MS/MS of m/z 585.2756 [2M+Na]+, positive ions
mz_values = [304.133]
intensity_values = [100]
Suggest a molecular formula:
C15H20FNO3
What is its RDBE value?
6
Instrument:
Bruker timsTOF Pro 2
CE:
20 eV
Collision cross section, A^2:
234.1
